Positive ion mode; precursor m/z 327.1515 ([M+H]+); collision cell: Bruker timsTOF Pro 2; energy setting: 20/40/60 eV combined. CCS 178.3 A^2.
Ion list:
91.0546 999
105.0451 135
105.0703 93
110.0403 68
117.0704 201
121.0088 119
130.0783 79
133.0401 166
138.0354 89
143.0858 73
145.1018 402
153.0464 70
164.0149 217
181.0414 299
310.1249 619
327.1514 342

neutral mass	326.1431
precursor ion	C19H20FN2O2+
neutral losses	H3N (ammonia) to 310.1249
formula	C19H19FN2O2
rdbe	11
groups	amide, benzene ring, aryl fluoride
smiles	O=C(N)c1cc(NC(=O)C(Cc2ccccc2)C2CC2)ccc1F
